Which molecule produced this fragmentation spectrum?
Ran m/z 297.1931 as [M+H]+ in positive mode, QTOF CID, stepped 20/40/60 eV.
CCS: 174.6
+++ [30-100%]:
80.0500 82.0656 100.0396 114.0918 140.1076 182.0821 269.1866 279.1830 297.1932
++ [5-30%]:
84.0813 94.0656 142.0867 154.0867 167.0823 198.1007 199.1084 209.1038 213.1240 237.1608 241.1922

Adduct [M+H]+ -> M = 297.1931 - 1.0073 = 296.1858 Da
Formula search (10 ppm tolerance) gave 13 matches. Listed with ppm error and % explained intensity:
C14H24N4O3 +3.3 ppm, 100%
C9H25ClN8O +6.2 ppm, 60%
C8H25N8O2P +6.8 ppm, 82%
Top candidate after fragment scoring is C14H24N4O3 at +3.3 ppm with RDBE 5.
Major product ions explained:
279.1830 C14H23N4O2+, loss of water (H2O)
209.1038 C9H13N4O2+, loss of C5H12O
142.0867 C7H12NO2+, loss of C7H13N3O
114.0918 C6H12NO+, loss of C8H13N3O2
100.0396 C4H6NO2+, loss of C10H19N3O
82.0656 C5H8N+, loss of C9H17N3O3
80.0500 C5H6N+, loss of C9H19N3O3
Cleaved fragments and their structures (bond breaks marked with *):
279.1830 *CC1CC(OC)CN1C(=O)c1cn(CCC(C)C)nn1
142.0867 *CC1CC(OC)CN1C(*)=O
114.0918 *CC1CC(OC)CN1*
Verdict: C(Cn1cc(C(=O)N2CC(OC)CC2CO)nn1)C(C)C (formula C14H24N4O3).
